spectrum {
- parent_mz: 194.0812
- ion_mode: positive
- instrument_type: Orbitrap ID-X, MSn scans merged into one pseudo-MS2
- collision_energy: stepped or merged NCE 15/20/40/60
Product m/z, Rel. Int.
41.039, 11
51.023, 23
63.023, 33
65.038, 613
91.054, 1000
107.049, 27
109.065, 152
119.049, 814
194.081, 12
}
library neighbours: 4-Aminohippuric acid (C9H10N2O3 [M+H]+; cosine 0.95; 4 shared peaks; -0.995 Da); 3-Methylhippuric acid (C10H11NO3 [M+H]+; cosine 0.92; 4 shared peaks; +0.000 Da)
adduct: [M+H]+
formula: C10H11NO3
name: 2-Methylhippuric acid
smiles: Cc1ccccc1C(=O)NCC(=O)O
